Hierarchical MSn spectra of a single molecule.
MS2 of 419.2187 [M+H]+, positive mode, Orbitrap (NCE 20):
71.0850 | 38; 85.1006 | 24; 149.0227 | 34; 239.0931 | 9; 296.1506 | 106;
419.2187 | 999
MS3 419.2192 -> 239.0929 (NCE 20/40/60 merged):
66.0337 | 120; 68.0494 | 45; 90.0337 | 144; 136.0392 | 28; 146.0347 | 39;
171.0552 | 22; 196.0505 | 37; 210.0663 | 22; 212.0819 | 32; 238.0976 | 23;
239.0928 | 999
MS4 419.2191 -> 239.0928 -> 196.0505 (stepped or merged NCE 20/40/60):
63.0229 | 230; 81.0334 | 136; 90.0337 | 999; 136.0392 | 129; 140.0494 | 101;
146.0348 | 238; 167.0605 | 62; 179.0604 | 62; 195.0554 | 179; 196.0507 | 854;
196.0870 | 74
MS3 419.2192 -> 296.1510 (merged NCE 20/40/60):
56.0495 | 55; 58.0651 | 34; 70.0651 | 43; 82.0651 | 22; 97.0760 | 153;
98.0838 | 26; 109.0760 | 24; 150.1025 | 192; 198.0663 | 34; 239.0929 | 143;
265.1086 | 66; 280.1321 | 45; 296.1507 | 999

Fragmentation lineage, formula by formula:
C23H27N6O2+ -(C10H16N2O)-> C13H11N4O+ -(C2H5N)-> C11H6N3O+
C23H27N6O2+ -(C7H9NO)-> C16H18N5O+
Formula: C23H26N6O2
Smiles: COc1ccccc1NC(=O)Nc1cccc(-c2ccc(N3CCN(C)CC3)nn2)c1
